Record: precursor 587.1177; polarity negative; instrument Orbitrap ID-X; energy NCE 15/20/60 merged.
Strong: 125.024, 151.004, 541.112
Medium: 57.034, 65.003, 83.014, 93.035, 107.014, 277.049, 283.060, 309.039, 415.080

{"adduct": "[M+HCOO]-", "formula": "C30H22O10", "precursor_ion": "C31H23O12-", "fragments": "541.112 C30H21O10-; 415.080 C24H15O7-; 309.039 C17H9O6-; 151.004 C7H3O4-; 125.024 C6H5O3-; 107.014 C6H3O2-; 65.003 C4HO-; 57.034 C3H5O-", "smiles": "O=C1c2c(O)cc(O)cc2OC(c2ccc(O)cc2)C1C1C(=O)c2c(O)cc(O)cc2OC1c1ccc(O)cc1", "name": "Chamaejasmine", "main_family": "Thymelaeaceae"}
